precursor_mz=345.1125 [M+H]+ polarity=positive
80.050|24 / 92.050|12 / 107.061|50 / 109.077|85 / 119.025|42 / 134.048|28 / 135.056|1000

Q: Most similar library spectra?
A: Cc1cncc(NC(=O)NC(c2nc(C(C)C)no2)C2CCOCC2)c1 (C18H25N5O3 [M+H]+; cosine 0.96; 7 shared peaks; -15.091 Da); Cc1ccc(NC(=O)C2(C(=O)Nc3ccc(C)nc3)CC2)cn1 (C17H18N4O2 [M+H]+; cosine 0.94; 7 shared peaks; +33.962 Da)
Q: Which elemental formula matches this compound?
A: C17H17ClN4O2
Q: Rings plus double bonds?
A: 11
Q: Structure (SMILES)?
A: N1(c2ccc(Cl)cc2)CCC(NC(=O)Nc2ccncc2C)C1=O
Q: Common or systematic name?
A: 3-[1-(4-chlorophenyl)-2-oxopyrrolidin-3-yl]-1-(3-methylpyridin-4-yl)urea
Q: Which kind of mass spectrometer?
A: Bruker timsTOF Pro 2
Q: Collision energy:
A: 60 eV
